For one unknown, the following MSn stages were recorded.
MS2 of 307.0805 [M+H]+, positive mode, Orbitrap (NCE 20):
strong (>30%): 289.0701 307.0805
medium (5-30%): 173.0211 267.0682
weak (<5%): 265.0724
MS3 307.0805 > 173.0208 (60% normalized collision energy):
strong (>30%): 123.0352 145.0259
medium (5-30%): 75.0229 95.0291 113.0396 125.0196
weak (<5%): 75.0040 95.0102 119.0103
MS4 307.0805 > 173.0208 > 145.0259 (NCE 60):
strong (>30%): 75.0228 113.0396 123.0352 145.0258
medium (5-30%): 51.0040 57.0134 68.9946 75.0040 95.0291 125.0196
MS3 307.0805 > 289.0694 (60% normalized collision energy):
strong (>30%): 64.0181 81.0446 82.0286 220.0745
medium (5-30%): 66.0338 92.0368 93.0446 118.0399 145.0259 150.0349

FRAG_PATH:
C14H10F3N4O+ -(C6H6N4)-> C8H4F3O+ -(CO)-> C7H4F3+
C14H10F3N4O+ -(H2O)-> C14H8F3N4+
1. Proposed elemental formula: C14H9F3N4O
2. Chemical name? N-{[1,2,4]TRIAZOLO[1,5-A]PYRIDIN-8-YL}-2-(TRIFLUOROMETHYL)BENZAMIDE
3. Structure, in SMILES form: O=C(Nc1cccn2ncnc12)c1ccccc1C(F)(F)F
